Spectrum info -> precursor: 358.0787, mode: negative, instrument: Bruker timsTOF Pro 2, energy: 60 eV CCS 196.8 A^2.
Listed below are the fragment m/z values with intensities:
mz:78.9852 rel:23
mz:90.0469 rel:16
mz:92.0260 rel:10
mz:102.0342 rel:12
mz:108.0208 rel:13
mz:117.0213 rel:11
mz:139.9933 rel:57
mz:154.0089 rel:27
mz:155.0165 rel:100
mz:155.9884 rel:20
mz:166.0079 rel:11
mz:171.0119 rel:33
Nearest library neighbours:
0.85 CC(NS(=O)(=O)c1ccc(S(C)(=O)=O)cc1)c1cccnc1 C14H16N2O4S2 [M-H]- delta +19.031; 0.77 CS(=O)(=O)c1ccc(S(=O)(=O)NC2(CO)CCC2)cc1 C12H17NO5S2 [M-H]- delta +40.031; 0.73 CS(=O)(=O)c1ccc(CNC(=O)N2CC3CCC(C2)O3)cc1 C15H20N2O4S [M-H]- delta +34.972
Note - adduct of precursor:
[M-H]-
Neutral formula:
C15H21NO5S2
In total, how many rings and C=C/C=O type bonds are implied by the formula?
6
Write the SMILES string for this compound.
COC1CC(NS(=O)(=O)c2ccc(S(C)(=O)=O)cc2)C12CCC2
